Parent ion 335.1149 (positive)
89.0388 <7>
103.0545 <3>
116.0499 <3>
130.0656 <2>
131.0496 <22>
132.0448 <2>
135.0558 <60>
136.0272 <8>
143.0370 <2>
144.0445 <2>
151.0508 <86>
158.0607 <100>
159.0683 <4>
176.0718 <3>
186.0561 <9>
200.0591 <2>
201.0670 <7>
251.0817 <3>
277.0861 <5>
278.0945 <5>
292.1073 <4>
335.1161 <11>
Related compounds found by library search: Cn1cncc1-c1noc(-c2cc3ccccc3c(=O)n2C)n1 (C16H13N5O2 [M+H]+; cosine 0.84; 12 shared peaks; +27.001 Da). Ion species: [M+H]+. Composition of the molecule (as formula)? C18H14N4O3. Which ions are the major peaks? 159.0683 C10H9NO+, 158.0607 C10H8NO+. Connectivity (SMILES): COc1ccc(-c2noc(-c3cc4ccccc4c(=O)n3C)n2)cn1. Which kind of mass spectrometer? Orbitrap ID-X. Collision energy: NCE 45.
